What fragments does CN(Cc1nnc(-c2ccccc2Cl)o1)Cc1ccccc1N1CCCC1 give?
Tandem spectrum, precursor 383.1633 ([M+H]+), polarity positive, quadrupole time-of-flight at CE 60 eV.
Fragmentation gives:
160.1125 999
118.0656 395
91.0549 234
158.0969 121
117.0578 72
130.0657 45
144.0812 34
132.0809 33
145.0889 33
143.0732 27
131.0731 22
Collision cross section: 190.8
